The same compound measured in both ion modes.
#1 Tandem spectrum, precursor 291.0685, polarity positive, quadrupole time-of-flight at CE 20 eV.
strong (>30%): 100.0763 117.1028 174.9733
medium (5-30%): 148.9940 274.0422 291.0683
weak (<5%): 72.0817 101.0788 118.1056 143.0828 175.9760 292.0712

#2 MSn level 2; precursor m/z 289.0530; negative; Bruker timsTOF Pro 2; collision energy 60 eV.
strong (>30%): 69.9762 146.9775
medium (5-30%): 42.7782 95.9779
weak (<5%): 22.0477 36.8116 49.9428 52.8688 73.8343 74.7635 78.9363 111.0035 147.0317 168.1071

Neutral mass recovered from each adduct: 290.0612 from 291.0685 as [M+H]+; 290.0603 from 289.0530 as [M-H]-.
Formula	C10H15ClN4O2S
Fragments	from the [M+H]+ precursor, 274.0422 C10H13ClN3O2S+, 174.9733 C5H4ClN2OS+, 148.9940 C4H6ClN2S+, 117.1028 C5H13N2O+, 100.0763 C5H10NO+
Smiles	CC(C)(CNC(=O)Nc1snc(C)c1Cl)C(N)=O
